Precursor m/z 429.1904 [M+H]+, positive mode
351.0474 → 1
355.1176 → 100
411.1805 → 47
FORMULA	C24H28O7
CLASS	Organoheterocyclic compounds > Benzopyrans > 1-benzopyrans
NP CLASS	Shikimates and Phenylpropanoids / Xanthones / Plant xanthones
SMILES	c1c(O)c(OC)c(CCC(C)(C)O)c2c(=O)c3c(O)c(CC=C(C)C)c(O)cc3oc12
NAME	Garcinone d
INSTRUMENT	Orbitrap ID-X
COLLISION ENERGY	15% (normalized)
